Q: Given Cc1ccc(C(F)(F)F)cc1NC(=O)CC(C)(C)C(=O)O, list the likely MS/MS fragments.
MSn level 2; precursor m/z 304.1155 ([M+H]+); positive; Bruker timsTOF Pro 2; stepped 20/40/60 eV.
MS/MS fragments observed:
>30%: 286.105,174.053,202.048,159.042,258.111,109.045,176.069,216.100 | 5-30%: 127.036
Collision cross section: 168.3
